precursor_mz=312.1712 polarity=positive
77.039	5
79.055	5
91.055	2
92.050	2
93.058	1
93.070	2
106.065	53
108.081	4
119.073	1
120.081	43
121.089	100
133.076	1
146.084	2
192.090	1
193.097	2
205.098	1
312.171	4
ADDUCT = [M+H]+
CANDIDATE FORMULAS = C18H21N3O2 (+1.8 ppm), C16H26NO3P (-3.6 ppm), C12H26ClN3O4 (+8.8 ppm); 26 CHNOPSFCl formulas within 10 ppm
FORMULA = C18H21N3O2
FRAGMENTS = 121.089 C8H11N+, 120.081 C8H10N+, 108.081 C7H10N+, 106.065 C7H8N+, 77.039 C6H5+
DIAGNOSTIC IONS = 77.039 = phenyl
GROUPS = aniline nitrogen; carbamate; benzene ring; pyridine
SMILES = CCc1ccc(CNc2cccc(N3CCOC3=O)c2C)cn1
INSTRUMENT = Bruker timsTOF Pro 2
COLLISION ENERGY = 40 eV
CCS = 166.4
